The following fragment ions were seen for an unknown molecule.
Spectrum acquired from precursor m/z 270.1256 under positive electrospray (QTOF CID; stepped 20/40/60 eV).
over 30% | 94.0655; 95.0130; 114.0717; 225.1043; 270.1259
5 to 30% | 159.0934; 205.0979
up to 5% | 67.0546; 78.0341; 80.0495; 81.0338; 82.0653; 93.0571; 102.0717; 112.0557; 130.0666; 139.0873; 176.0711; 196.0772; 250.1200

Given [M+H]+, one obtains M = 270.1256 - 1.0073 = 269.1183 Da.
Candidates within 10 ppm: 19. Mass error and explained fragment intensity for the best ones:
C13H20NO3P +0.9 ppm, 77%
C12H16FN3O3 +2.8 ppm, 99%
C15H15N3O2 +7.0 ppm, 45%
Under C12H16FN3O3, m/z 114.0717 reads as C6H9FN+; under C13H20NO3P it has no valid formula.
Formula C12H16FN3O3 matches the most product ion signal (+2.8 ppm, 6 rings plus double bonds).
Main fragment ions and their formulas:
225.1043 C11H14FN2O2+, loss of formamide (or NH3 + CO) (CH3NO)
159.0934 C7H12FN2O+, loss of C5H5NO2
114.0717 C6H9FN+, loss of C6H8N2O3
95.0130 C5H3O2+, loss of C7H14FN3O
94.0655 C6H8N+, loss of C6H9FN2O3
82.0653 C5H8N+, loss of C7H9FN2O3
Final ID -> NC(=O)CN1CC(F)CC1CNC(=O)c1ccco1 | C12H16FN3O3
Spatial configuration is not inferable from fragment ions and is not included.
